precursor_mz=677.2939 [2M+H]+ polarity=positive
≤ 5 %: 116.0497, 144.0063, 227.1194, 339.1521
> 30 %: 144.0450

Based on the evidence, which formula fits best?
C20H19FN2O2
Which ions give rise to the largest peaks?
116.0497 C8H6N+
Which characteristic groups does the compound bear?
amide; benzene ring; indole; pyrrolidine; aryl fluoride
What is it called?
7-{2-[(4-fluorophenoxy)methyl]pyrrolidine-1-carbonyl}-1H-indole
Output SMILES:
O=C(c1cccc2cc[nH]c12)N1CCCC1COc1ccc(F)cc1
Instrument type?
Bruker timsTOF Pro 2
Energy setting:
60 eV
Collision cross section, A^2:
242.4
